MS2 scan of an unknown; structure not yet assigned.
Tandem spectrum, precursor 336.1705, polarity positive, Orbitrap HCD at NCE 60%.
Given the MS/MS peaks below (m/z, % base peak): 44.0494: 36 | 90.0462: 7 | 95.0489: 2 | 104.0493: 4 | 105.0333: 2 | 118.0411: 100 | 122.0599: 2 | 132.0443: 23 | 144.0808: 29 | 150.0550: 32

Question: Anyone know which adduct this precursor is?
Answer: [M+H]+
Question: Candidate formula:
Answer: C20H21N3O2
Question: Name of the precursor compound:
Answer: Tubastatin A
Question: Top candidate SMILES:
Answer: CN1CCc2c(c3ccccc3n2Cc2ccc(C(=O)NO)cc2)C1
